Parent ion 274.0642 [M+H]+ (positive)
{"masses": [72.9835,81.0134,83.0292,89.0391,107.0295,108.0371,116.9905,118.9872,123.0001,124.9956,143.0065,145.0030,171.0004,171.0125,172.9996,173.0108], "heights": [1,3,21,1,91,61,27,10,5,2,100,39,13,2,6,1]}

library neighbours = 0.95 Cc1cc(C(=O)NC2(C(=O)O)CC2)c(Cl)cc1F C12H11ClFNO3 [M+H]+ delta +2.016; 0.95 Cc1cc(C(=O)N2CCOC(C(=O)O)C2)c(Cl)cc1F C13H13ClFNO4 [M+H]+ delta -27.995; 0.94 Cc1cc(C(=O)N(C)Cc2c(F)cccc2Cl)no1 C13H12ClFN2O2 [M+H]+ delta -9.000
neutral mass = 273.0568
candidate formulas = C12H13ClFNO3 (+0.5 ppm), C10H9F6NO (-7.0 ppm), C11H10F3N3S (+7.9 ppm); 33 CHNOPSFCl formulas within 10 ppm
formula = C12H13ClFNO3
fragments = 143.0065 C7H5ClF+, 108.0371 C7H5F+, 107.0295 C7H4F+
name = ethyl 2-[(2-chloro-4-fluoro-5-methylphenyl)formamido]acetate
smiles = CCOC(=O)CNC(=O)c1cc(C)c(F)cc1Cl
instrument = Bruker timsTOF Pro 2
collision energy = 60 eV
ccs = 156.4
